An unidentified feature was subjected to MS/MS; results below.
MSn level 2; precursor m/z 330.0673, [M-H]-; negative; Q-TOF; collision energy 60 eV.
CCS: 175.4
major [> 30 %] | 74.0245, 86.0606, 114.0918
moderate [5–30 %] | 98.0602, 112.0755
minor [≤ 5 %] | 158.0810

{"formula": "C15H19Cl2NO3", "smiles": "c1c(Cl)ccc(CCN(CC(=O)O)C(=O)C(C)CC)c1Cl"}
